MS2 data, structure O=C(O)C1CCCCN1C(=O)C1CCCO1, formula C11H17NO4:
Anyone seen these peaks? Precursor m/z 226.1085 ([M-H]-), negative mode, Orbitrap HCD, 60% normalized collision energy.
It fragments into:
mass_to_charge = [41.0029,67.0184,152.1076,43.0186,110.0616]
rel_int = [1.00,0.78,0.31,0.30,0.30]
ann = ["C2HO-","C4H3O-","C9H14NO-","C2H3O-","C6H8NO-"]
